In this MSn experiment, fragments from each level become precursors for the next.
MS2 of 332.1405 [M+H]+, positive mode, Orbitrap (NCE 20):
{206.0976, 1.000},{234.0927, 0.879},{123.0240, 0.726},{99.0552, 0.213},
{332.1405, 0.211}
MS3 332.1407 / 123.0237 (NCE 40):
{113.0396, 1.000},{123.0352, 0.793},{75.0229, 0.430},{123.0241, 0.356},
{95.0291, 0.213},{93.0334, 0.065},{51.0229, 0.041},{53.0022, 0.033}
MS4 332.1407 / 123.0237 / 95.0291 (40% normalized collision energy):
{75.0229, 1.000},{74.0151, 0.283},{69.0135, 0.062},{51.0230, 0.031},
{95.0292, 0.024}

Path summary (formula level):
C17H19FN3O3+, minus C10H15N3O2 gives C7H4FO+, minus CO gives C6H4F+
Formula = C17H18FN3O3
Smiles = Cc1cc(NC(=O)C2CCN(C(=O)c3ccccc3F)CC2)no1
